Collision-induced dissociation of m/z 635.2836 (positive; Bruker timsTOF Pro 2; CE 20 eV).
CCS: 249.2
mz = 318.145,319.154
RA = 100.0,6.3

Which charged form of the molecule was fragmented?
[2M+H]+
Based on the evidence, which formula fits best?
C16H19N3O4
Peak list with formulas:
318.145 C16H20N3O4+
